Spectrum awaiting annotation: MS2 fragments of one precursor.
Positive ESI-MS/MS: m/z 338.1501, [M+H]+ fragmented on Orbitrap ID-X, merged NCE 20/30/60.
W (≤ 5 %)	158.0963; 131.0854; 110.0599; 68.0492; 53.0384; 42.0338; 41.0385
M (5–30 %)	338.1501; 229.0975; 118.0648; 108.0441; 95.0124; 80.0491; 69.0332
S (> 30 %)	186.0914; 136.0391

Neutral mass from [M+H]+: 338.1501 - 1.0073 = 337.1428 Da.
Even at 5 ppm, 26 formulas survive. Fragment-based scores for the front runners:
C19H19N3O3 +0.5 ppm, 100%
C9H17F2N9O3 +1.7 ppm, 100%
C16H20FN3O4 -2.8 ppm, 100%
C14H20ClN7O +3.1 ppm, 100%
Rather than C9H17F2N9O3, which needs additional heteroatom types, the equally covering C19H19N3O3 is selected (+0.5 ppm, RDBE 12).
Sub-formulas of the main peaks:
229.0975 C13H13N2O2+, loss of C6H7NO
186.0914 C12H12NO+, loss of C7H8N2O2
158.0963 C11H12N+, loss of C8H8N2O3
136.0391 C7H6NO2+, loss of C12H14N2O
118.0648 C8H8N+, loss of C11H12N2O3
108.0441 C6H6NO+, loss of C13H14N2O2
80.0491 C5H6N+, loss of C14H14N2O3
Annotated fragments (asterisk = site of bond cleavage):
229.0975 *C(=O)NCCc1coc(-c2ccc(C)cc2)n1
186.0914 *CCc1coc(-c2ccc(C)cc2)n1
136.0391 *C(=O)c1ccc(=O)n(C)c1
108.0441 *c1ccc(=O)n(C)c1
This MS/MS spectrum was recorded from Cc1ccc(-c2nc(CCNC(=O)c3ccc(=O)n(C)c3)co2)cc1, which has the formula C19H19N3O3.
